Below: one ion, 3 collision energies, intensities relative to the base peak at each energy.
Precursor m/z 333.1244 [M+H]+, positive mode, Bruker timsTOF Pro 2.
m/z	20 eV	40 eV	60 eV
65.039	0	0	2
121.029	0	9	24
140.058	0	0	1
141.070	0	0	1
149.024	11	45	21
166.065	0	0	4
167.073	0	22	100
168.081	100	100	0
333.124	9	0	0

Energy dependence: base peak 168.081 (C12H10N+) at low CE -> 167.073 (C12H9N+) at high CE.
fragments: 168.081 C12H10N+, 167.073 C12H9N+, 149.024 C8H5O3+, 121.029 C7H5O2+
formula: C20H16N2O3
smiles: c12ccc(C(=O)NC(c3ccccc3)c3ccccn3)cc1OCO2
